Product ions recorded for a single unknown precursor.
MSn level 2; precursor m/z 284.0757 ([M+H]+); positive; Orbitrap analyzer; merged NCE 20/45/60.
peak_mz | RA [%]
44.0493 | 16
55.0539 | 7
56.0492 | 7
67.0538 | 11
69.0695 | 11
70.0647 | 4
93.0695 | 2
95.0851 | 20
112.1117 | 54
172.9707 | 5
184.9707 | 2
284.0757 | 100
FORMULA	C12H18BrN3
SMILES	CC1CCC(CNc2ccc(Br)cn2)NC1
NAME	5-Bromo-N-(((2S,5S)-5-methylpiperidin-2-yl)methyl)pyridin-2-amine
